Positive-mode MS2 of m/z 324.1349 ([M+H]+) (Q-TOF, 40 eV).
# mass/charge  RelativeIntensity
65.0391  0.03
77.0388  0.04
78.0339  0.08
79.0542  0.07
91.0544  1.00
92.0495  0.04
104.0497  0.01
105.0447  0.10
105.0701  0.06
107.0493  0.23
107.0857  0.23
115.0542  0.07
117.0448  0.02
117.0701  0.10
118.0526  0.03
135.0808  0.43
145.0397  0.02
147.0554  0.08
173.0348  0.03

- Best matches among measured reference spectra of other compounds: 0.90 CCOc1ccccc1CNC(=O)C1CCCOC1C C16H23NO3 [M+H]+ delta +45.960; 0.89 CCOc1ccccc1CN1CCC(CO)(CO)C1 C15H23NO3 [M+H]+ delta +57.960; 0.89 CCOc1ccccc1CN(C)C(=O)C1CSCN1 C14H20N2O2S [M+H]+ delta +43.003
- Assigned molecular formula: C18H17N3O3
- Fragment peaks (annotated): 135.0808 C9H11O+, 117.0701 C9H9+, 107.0857 C8H11+, 107.0493 C7H7O+, 91.0544 C7H7+
- Are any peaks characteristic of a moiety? 91.0544 = benzyl/tropylium, 77.0388 = phenyl
- What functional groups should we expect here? amide, benzene ring, pyridine
- Connectivity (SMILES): CCOc1ccccc1CNC(=O)c1cc(-c2ccccn2)no1
